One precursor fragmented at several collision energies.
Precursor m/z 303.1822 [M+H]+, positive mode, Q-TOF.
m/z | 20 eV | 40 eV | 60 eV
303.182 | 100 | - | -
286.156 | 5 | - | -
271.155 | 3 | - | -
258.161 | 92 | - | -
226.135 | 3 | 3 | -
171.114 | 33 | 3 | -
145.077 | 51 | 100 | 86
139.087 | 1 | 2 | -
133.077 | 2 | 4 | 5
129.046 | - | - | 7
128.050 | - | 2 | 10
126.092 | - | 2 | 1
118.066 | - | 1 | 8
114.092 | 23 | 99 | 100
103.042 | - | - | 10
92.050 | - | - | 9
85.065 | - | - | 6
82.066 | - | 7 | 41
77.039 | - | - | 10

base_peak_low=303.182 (C16H23N4O2+); base_peak_high=114.092 (C6H12NO+)
Which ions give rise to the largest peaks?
258.161 C15H20N3O+, 171.114 C8H15N2O2+, 145.077 C9H9N2+, 114.092 C6H12NO+, 82.066 C5H8N+, 77.039 C6H5+
Suggest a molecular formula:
C16H22N4O2
What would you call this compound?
2-(methoxymethyl)-1-[(1-methyl-1H-1,3-benzodiazol-2-yl)methyl]pyrrolidine-2-carboxamide
Proposed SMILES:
COCC1(C(N)=O)CCCN1Cc1nc2ccccc2n1C
